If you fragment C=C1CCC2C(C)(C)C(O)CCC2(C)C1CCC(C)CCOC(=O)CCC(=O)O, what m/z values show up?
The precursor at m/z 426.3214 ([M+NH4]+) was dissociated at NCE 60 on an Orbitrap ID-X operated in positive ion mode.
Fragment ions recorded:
**major, 30-100%** 55.0541 [C4H7+] 69.0696 [C5H9+] 81.0696 [C6H9+] 93.0696 [C7H9+] 95.0853 [C7H11+] 107.0853 [C8H11+] 109.1010 [C8H13+] 121.1010 [C9H13+]
